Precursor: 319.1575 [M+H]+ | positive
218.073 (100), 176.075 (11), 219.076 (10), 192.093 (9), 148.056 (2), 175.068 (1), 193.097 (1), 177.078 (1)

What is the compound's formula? C16H19FN4O2. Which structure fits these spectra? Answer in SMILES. CC1(NC(=O)NCc2ccc(-n3ccnc3)c(F)c2)CCOC1. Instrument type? Bruker timsTOF Pro 2. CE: 40 eV. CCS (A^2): 185.5.
